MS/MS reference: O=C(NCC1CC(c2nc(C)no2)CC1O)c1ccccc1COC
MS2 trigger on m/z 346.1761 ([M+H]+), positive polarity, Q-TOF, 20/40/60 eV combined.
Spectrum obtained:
149.060 999 C9H9O2+
314.150 625 C17H20N3O3+
91.055 179 C7H7+
119.050 173 C8H7O+
134.061 160 C8H8NO+
146.061 151 C9H8NO+
296.140 130 C17H18N3O2+
116.050 85 C8H6N+
346.176 85 C18H24N3O4+
163.087 54 C9H11N2O+
107.050 54 C7H7O+
77.039 54 C6H5+
79.054 44 C6H7+
83.025 24 C3H3N2O+
160.040 23 C9H6NO2+
Collision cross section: 187.7
